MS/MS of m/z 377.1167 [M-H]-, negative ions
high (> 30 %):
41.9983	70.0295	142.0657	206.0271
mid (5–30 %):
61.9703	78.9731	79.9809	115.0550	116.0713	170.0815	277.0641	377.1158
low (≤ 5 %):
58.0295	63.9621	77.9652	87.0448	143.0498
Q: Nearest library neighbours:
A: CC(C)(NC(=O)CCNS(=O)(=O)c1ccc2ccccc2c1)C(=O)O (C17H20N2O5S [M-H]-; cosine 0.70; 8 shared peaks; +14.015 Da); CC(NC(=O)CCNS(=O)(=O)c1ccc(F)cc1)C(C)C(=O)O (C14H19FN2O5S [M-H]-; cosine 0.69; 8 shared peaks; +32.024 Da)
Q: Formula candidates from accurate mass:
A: C20H23ClO5 (+1.5 ppm), C18H22N2O5S (-2.6 ppm), C14H18F4N6S (-2.7 ppm), C11H27N2O8PS (+3.7 ppm), C18H19F5O3 (-3.9 ppm); 65 CHNOPSFCl formulas within 5 ppm
Q: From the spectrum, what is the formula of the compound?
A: C18H22N2O5S
Q: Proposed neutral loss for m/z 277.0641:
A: C5H8O2
Q: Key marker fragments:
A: 41.9983 = cyanate
Q: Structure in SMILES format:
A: CC(C)(CNC(=O)CCNS(=O)(=O)c1ccc2ccccc2c1)C(=O)O
Q: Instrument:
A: Orbitrap ID-X, MSn scans merged into one pseudo-MS2
Q: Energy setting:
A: merged NCE 20/30/40/60
